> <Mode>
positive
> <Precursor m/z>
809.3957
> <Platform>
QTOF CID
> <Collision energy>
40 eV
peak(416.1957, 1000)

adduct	[2M+Na]+
formula	C23H27N3O3
